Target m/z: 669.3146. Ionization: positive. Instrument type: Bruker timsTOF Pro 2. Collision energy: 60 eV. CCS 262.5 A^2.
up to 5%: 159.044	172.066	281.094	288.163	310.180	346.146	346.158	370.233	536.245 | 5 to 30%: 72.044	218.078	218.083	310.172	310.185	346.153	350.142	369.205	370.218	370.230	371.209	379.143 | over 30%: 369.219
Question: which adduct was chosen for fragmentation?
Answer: [2M+Na]+
Question: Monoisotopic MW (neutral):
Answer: 323.1634
Question: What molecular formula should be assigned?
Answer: C19H21N3O2
Question: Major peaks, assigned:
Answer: 346.153 C19H21N3NaO2+
Question: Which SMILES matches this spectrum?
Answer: CNC(=O)c1cccc(NC(=O)CN2c3ccccc3CC2C)c1
